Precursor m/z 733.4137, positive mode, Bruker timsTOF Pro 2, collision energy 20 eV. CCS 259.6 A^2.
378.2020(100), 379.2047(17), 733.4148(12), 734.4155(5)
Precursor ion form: [2M+Na]+
What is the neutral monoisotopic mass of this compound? 355.2121
Predicted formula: C18H25N7O
Write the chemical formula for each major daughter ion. 378.2020 C18H25N7NaO+
